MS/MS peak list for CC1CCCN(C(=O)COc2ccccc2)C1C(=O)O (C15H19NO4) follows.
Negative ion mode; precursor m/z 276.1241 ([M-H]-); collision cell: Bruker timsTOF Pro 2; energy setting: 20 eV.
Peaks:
93.0349 100% = C6H5O-
105.0348 7% = C7H5O-
133.0295 17% = C8H5O2-
135.0443 2% = C8H7O2-
142.0873 15% = C7H12NO2-
182.0820 4% = C9H12NO3-
276.1250 37% = C15H18NO4-
